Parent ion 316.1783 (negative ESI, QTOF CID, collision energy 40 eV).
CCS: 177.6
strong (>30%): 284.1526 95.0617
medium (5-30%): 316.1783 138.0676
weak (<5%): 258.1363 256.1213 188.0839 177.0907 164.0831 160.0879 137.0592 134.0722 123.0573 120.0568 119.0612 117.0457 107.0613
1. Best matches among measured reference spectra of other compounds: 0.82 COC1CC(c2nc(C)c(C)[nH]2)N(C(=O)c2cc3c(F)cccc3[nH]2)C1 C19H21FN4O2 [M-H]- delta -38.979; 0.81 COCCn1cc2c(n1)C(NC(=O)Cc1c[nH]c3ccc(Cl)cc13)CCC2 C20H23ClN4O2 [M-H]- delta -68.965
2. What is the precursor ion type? [M-H]-
3. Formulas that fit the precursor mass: C8H25ClFN9O (+0.4 ppm), C16H23N5O2 (+1.3 ppm), C13H24FN5O3 (-2.3 ppm), C16H31NOS2 (+2.7 ppm); 15 CHNOPSFCl formulas within 10 ppm
4. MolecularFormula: C16H23N5O2
5. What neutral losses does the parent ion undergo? CH4O (methanol) to 284.1526
6. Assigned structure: n1c(C)[nH]c(C)c1C(=O)NC1CCCc2cnn(CCOC)c21
7. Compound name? N-[1-(2-methoxyethyl)-4,5,6,7-tetrahydro-1H-indazol-7-yl]-2,5-dimethyl-1H-imidazole-4-carboxamide
